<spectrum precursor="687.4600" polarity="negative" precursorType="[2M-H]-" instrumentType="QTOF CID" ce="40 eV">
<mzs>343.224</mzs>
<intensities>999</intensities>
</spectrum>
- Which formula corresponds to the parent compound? C18H28N6O
- Can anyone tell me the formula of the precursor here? C36H55N12O2-
- What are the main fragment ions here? 343.224 C18H27N6O-
